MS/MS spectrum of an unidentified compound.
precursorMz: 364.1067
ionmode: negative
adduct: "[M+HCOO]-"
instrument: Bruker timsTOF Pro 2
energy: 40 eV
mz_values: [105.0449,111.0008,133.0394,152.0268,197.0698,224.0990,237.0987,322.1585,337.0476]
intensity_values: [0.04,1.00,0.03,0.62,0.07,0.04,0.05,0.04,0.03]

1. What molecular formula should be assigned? C16H18ClN3O2
2. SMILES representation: C(COC)(NC(=O)NCc1ccccn1)c1ccc(Cl)cc1
